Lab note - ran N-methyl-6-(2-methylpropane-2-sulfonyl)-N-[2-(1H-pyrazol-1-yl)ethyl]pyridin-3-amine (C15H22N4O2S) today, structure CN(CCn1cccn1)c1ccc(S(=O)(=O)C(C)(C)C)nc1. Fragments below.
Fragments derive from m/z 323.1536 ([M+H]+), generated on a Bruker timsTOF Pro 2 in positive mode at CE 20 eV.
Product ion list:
HIGH (above 30% of base peak):
249.081 / 181.043
MID (5-30%):
267.092 / 323.154 / 203.130 / 251.078
LOW (below 5%):
135.092
Ion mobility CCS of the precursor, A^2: 172.7
